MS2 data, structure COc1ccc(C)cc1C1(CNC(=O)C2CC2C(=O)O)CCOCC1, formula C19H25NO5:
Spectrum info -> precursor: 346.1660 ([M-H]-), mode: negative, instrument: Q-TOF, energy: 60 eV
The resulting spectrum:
n | m/z (Th) | Abund | Ion
1 | 173.097 | 999 | C12H13O-
2 | 110.024 | 330 | C5H4NO2-
3 | 161.098 | 311 | C11H13O-
4 | 172.113 | 156 | C12H14N-
5 | 147.081 | 151 | C10H11O-
6 | 202.124 | 124 | C13H16NO-
7 | 107.052 | 84 | C7H7O-
8 | 158.059 | 56 | 
Ion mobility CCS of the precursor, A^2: 185.6
